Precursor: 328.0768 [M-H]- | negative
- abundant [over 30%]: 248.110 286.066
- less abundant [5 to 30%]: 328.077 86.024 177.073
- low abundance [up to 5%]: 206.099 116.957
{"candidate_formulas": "C8H17ClFN7O2S (+1.1 ppm), C11H10F3N7O2 (-2.2 ppm), C15H20ClNO3S (-3.5 ppm); 34 CHNOPSFCl formulas within 5 ppm", "formula": "C15H20ClNO3S", "smiles": "CC(=O)N(CC(=O)O)CC1(c2ccc(Cl)s2)CCCCC1", "name": "(acetyl{[1-(5-chloro-2-thienyl)cyclohexyl]methyl}amino)acetic acid", "instrument": "Orbitrap ID-X", "collision_energy": "NCE 30"}
